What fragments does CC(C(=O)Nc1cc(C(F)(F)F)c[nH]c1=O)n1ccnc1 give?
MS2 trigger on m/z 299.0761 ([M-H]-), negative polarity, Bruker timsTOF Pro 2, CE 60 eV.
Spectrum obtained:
strong (>30%): 157.022 [C6H3F2N2O-]
medium (5-30%): 89.014 [C5HN2-] 90.000 117.009 [C6HN2O-] 137.016 177.028 [C6H4F3N2O-]
weak (<5%): 67.030 [C3H3N2-]
